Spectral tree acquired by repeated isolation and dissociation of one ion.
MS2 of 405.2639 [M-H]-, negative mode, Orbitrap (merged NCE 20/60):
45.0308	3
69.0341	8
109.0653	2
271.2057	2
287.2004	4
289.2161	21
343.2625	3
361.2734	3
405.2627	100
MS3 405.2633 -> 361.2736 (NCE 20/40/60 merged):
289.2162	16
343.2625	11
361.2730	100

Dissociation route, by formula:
C24H37O5- -(CO2)-> C23H37O3-
{"formula": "C24H38O5", "class": "Lipids and lipid-like molecules > Steroids and steroid derivatives > Bile acids, alcohols and derivatives", "name": "7 alpha,12alpha-Dihydroxy-3-ketocholanic acid", "smiles": "CC(CCC(=O)O)C1CCC2C3C(O)CC4CC(=O)CCC4(C)C3CC(O)C12C"}
